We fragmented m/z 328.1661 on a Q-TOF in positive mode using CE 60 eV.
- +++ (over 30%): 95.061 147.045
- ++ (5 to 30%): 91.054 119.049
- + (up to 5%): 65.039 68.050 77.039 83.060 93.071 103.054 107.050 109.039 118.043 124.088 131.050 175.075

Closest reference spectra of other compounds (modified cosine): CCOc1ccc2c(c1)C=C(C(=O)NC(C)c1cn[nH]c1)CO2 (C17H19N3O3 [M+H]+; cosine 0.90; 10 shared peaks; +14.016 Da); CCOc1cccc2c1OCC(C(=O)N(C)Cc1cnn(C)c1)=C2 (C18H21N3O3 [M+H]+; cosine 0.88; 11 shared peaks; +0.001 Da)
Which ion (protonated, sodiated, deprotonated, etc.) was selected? [M+H]+
Neutral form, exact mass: 327.1583
Neutral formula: C18H21N3O3
Rings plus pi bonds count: 10
Please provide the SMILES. CCOc1ccc2c(c1)C=C(C(=O)N(C)Cc1cnn(C)c1)CO2
Library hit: 6-ethoxy-N-methyl-N-[(1-methyl-1H-pyrazol-4-yl)methyl]-2H-chromene-3-carboxamide
